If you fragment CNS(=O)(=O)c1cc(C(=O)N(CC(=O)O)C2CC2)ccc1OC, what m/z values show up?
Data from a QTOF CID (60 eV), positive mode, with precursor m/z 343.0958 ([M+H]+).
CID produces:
Mass	norm. int. (%)
74.0147	16
75.0232	46
77.0390	68
80.0500	20
92.0498	68
93.0574	20
94.9959	14
95.0508	13
103.0196	15
104.0259	64
105.0336	100
109.0519	31
119.0134	13
120.0446	53
133.0277	16
133.0304	16
139.0383	12
148.0407	61
166.9809	12
228.0321	19
CCS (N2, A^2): 178.0
